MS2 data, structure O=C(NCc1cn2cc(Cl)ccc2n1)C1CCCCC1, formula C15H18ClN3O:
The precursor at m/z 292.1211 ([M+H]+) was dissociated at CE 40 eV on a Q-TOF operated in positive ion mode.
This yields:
> 83.085 23
> 139.006 9
> 165.022 100
> 182.048 3
